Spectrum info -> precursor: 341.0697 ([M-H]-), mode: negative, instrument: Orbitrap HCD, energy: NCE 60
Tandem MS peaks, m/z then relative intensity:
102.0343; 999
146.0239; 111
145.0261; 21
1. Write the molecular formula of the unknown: C18H15ClN2O3
2. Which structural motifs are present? ester, amide, nitrile, benzene ring, aryl chloride
3. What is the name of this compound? {[2-(4-chlorophenyl)ethyl]carbamoyl}methyl 4-cyanobenzoate
4. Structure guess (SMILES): N#Cc1ccc(C(=O)OCC(=O)NCCc2ccc(Cl)cc2)cc1
